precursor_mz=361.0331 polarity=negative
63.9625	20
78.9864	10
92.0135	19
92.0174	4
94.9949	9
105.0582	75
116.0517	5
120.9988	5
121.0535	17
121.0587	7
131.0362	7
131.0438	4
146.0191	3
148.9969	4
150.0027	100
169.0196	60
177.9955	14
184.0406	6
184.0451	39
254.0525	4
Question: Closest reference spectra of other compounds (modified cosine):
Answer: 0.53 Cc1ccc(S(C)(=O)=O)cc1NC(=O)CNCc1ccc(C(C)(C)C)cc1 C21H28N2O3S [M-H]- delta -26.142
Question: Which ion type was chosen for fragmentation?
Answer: [M-H]-
Question: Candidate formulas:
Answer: C13H15FN2O5S2 (-0.7 ppm), C16H14N2O4S2 (+2.4 ppm), C11H10Cl2F2N8 (+8.3 ppm); 164 CHNOPSFCl formulas within 10 ppm
Question: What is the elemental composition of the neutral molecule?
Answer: C16H14N2O4S2
Question: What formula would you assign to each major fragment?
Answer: 169.0196 C7H7NO2S-, 150.0027 C7H4NOS-, 105.0582 C7H7N-
Question: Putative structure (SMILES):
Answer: Cc1cc(NC(=O)c2csc(-c3ccoc3)n2)ccc1S(C)(=O)=O
Question: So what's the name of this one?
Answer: 2-(furan-3-yl)-N-(4-methanesulfonyl-3-methylphenyl)-1,3-thiazole-4-carboxamide
Question: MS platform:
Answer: Bruker timsTOF Pro 2
Question: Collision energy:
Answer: 60 eV
Question: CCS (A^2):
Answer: 190.5
